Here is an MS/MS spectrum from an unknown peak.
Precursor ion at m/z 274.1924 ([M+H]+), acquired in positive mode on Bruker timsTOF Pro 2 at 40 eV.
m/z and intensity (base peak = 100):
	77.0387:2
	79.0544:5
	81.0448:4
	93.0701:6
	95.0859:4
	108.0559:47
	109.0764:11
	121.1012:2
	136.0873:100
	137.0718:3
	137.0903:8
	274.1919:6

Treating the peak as [M+H]+ leaves a neutral of 274.1924 - 1.0073 = 273.1851 Da.
Formula: C16H23N3O, +3.7 ppm, RDBE 7 (one of 7 candidates at 10 ppm).
Explaining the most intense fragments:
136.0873 C7H10N3+, loss of C9H14O
108.0559 C5H6N3+, loss of C11H18O
95.0859 C7H11+, loss of C9H13N3O
93.0701 C7H9+, loss of C9H15N3O
79.0544 C6H7+, loss of C10H17N3O
The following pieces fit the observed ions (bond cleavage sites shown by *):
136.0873 *Nc1cnc(C2CC2)nc1
95.0859 *CCC1CCCC1
It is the C16H23N3O compound drawn as O=C(CCCC1CCCC1)Nc1cnc(C2CC2)nc1.
